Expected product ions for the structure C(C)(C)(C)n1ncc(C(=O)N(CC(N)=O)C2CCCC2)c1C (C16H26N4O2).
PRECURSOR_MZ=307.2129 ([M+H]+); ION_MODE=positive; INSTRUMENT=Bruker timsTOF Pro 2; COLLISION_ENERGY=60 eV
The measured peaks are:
strong (>30%): 109.040
medium (5-30%): 82.029 98.097
Ion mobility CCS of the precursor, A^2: 177.3
